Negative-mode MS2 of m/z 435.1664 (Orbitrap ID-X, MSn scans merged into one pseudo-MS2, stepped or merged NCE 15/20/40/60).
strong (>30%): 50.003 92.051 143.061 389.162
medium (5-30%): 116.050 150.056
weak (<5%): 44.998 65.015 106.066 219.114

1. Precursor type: [M+HCOO]-
2. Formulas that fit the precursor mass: C22H30O2S2 (-1.3 ppm), C22H22N4O3 (-2.5 ppm), C14H23FN6O6 (+4.8 ppm); 56 CHNOPSFCl formulas within 5 ppm
3. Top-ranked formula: C22H22N4O3
4. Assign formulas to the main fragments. 389.162 C22H21N4O3-, 143.061 C9H7N2-, 116.050 C8H6N-, 106.066 C7H8N-, 50.003 C3N-
5. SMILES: Cc1c(NC(=O)c2cnn(-c3ccccc3)c2)cccc1C(=O)N1CCOCC1
